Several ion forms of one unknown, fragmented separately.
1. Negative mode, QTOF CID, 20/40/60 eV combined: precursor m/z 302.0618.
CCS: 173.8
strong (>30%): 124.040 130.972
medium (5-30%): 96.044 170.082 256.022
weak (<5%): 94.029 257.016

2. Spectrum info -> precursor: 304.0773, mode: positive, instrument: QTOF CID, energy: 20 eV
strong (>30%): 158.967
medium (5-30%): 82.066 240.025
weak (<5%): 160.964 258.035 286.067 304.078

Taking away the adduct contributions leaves 303.0691 from 302.0618 as [M-H]-; 303.0700 from 304.0773 as [M+H]+.
MolecularFormula: C13H18ClNO3S. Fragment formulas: from the [M-H]- precursor, 256.022 C11H11ClNO2S-, 170.082 C8H12NO3-, 130.972 C5H4ClS-, 124.040 C6H6NO2-, 96.044 C5H6NO-. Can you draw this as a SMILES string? C(NC(=O)c1scc(C)c1Cl)C1(O)CC(OCC)C1.
